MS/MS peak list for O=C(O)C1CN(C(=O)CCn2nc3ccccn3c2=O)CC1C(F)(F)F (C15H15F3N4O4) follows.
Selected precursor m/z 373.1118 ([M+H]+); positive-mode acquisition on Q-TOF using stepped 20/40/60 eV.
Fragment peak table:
over 30%: [136.051,190.062]
5 to 30%: [93.045,148.051,373.113]
